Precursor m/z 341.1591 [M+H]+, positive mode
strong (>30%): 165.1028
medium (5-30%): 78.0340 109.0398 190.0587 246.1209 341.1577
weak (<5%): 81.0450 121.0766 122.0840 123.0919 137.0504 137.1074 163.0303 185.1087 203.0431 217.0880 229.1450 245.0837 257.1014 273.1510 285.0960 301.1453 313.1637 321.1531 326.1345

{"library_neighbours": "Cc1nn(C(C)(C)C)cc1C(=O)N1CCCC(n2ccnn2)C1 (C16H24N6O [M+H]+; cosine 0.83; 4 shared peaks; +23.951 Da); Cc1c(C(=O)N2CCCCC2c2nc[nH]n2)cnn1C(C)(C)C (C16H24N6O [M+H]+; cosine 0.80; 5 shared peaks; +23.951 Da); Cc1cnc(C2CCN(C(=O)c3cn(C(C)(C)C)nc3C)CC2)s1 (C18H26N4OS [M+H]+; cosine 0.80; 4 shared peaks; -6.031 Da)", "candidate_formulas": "C13H29ClN4S2 (-1.2 ppm), C11H25N4O6P (+1.9 ppm), C16H19F3N4O (+2.1 ppm), C17H28Cl2F2 (-5.3 ppm); 50 CHNOPSFCl formulas within 10 ppm", "formula": "C16H19F3N4O", "fragments": "190.0587 C7H7F3N3+, 165.1028 C9H13N2O+, 109.0398 C5H5N2O+", "rdbe": "8", "smiles": "Cn1nc(C(C)(C)C)cc1C(=O)N(CC(F)(F)F)c1ccccn1", "instrument": "Bruker timsTOF Pro 2", "collision_energy": "40 eV", "ccs": "174.2"}
